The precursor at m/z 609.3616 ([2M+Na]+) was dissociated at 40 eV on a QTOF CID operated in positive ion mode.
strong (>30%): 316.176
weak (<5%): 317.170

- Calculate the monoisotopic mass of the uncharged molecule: 293.1852
- what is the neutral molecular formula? C14H23N5O2
